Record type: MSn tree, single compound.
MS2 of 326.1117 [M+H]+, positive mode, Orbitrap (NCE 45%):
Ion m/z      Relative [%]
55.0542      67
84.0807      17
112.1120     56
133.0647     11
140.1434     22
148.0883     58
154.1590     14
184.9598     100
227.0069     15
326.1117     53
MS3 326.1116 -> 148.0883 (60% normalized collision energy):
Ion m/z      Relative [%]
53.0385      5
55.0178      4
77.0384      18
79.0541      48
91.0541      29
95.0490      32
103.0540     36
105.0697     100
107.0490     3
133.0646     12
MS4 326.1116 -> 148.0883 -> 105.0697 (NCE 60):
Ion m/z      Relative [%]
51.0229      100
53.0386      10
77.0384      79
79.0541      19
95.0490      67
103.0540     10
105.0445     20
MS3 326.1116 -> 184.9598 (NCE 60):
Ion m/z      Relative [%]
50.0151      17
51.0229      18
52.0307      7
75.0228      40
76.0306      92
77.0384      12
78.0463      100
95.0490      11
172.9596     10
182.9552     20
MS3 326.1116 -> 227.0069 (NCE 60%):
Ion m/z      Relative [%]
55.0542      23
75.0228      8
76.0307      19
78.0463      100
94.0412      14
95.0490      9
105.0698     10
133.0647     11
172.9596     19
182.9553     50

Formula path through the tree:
C16H25BrNO+ -(C6H13BrN)-> C10H12O+ -(C2H3O)-> C8H9+
C16H25BrNO+ -(C9H19N)-> C7H6BrO+
C16H25BrNO+ -(C6H13N)-> C10H12BrO+
Question: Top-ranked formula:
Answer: C16H24BrNO
Question: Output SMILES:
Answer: O(CCCCN1CCCCC1C)c1ccccc1Br
